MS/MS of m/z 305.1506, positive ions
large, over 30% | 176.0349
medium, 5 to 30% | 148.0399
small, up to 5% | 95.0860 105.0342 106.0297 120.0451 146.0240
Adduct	[M+H]+
Candidate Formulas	C17H16N6 (-1.1 ppm), C14H25FN2S2 (-3.3 ppm), C16H20N2O4 (+3.3 ppm), C12H24F3O3P (+5.9 ppm), C11H18F2N6O2 (-8.6 ppm); 31 CHNOPSFCl formulas within 10 ppm
Formula	C16H20N2O4
Name	8-[(2S,4S)-4-(hydroxymethyl)-2-methylpiperidine-1-carbonyl]-3,4-dihydro-2H-1,4-benzoxazin-3-one
Smiles	CC1CC(CO)CCN1C(=O)c1cccc2c1OCC(=O)N2
Instrument	Bruker timsTOF Pro 2
Collision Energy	40 eV
Ccs	170.4
